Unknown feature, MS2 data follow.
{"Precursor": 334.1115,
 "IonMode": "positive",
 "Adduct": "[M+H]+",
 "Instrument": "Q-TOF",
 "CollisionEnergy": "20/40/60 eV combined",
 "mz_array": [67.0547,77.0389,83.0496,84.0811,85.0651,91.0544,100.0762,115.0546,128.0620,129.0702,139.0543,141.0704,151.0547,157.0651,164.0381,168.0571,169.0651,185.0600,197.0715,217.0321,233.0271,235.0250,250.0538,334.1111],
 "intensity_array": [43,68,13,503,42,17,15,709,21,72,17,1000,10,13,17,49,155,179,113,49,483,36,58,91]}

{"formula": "C17H19NO4S", "smiles": "O=S(=O)(NCC1CCCO1)c1ccc(Oc2ccccc2)cc1"}
